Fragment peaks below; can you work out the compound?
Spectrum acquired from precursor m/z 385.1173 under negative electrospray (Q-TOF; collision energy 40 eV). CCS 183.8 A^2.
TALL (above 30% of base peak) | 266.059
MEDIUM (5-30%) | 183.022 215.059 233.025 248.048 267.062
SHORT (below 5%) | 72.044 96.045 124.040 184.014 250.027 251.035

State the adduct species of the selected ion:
[M+HCOO]-
Suggest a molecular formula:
C16H21ClN2O4
Top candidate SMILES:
CNC(=O)CC1(O)CCCN(C(=O)c2cc(Cl)cc(OC)c2)C1
Structure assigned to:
2-[1-(3-chloro-5-methoxybenzoyl)-3-hydroxypiperidin-3-yl]-N-methylacetamide
